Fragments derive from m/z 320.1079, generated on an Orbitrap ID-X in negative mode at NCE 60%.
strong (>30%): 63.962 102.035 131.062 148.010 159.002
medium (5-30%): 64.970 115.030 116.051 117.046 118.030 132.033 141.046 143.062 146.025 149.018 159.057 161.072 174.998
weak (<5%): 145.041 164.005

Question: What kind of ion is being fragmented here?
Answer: [M-H]-
Question: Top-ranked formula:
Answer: C15H19N3O3S
Question: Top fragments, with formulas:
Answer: 159.002 C8H3N2S-, 148.010 C7H4N2S-, 131.062 C8H7N2-, 102.035 C7H4N-, 63.962 O2S-
Question: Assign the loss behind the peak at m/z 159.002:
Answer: C7H15NO3
Question: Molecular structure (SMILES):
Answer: N#Cc1ccc(S(=O)(=O)N2CCCC3CC32)c(NCCO)c1
